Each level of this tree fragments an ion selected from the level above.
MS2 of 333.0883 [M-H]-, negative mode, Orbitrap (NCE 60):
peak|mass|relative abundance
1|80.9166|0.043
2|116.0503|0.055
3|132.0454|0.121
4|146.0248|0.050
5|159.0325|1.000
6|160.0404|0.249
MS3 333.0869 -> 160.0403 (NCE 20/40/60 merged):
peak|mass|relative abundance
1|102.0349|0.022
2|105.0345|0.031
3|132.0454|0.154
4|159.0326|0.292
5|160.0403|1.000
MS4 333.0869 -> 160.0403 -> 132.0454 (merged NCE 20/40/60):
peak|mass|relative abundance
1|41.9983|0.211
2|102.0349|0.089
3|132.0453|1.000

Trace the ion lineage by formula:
C19H13N2O4- -(C10H7NO2)-> C9H6NO2- -(CO)-> C8H6NO-
Q: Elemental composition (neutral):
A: C19H14N2O4
Q: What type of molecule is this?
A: Indolyl carboxylic acids and derivatives
Q: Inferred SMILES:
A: O=C(O)C(Cc1c[nH]c2ccccc12)N1C(=O)c2ccccc2C1=O
Q: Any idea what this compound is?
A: phathalic-anhydride L-tryptophan
